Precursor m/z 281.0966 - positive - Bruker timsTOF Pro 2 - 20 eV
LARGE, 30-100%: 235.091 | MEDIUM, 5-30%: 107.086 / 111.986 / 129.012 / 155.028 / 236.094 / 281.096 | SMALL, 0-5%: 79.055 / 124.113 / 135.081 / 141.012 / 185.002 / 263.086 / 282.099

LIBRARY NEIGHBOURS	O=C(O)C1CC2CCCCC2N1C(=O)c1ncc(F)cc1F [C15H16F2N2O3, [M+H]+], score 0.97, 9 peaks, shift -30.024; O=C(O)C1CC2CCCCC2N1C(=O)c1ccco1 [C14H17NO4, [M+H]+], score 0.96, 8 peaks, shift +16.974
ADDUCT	[M+H]+
FORMULA	C13H16N2O3S
FRAGMENTS	235.091 C12H15N2OS+; 155.028 C6H7N2OS+; 129.012 C4H5N2OS+; 111.986 C4H2NOS+; 107.086 C8H11+
RDBE	7
SMILES	s1cnc(C(=O)N2C(C(=O)O)CC3CCCCC32)c1
